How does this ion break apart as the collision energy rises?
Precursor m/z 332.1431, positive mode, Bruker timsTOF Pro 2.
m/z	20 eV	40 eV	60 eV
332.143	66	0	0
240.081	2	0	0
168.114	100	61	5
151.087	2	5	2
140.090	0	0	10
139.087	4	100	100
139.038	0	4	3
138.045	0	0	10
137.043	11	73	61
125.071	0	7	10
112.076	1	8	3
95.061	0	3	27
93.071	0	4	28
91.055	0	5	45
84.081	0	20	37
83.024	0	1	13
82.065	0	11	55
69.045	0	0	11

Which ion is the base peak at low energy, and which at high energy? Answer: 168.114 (C8H14N3O+) and 139.087 (C7H11N2O+), respectively.
Precursor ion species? [M+H]+
Which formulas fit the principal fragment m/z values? 168.114 C8H14N3O+; 139.087 C7H11N2O+; 137.043 C8H9S+; 95.061 C5H7N2+; 93.071 C7H9+; 91.055 C7H7+; 84.081 C5H10N+; 83.024 C3H3N2O+
MolecularFormula: C17H21N3O2S
Any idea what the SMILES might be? Cc1ccc(SCC(=O)N2CCCC(c3nc(C)no3)C2)cc1
